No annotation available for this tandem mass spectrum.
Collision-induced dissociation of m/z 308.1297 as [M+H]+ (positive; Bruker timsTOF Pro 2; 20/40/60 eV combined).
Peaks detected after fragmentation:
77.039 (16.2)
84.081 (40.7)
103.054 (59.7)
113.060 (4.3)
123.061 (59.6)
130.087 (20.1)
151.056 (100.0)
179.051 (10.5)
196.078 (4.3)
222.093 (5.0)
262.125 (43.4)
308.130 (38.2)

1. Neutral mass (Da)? 307.1220
2. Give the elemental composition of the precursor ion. C16H19FNO4+
3. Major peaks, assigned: 151.056 C9H8FO+; 123.061 C8H8F+; 103.054 C8H7+
4. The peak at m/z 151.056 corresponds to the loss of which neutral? C7H11NO3
5. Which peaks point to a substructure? 77.039 = phenyl
6. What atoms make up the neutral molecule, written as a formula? C16H18FNO4
7. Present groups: carboxylic acid, amide, benzene ring, aryl fluoride
8. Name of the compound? 3-cyclopropyl-2-[(7-fluoro-3,4-dihydro-2H-1-benzopyran-3-yl)formamido]propanoic acid
9. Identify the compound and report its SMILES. O=C(NC(CC1CC1)C(=O)O)C1COc2cc(F)ccc2C1
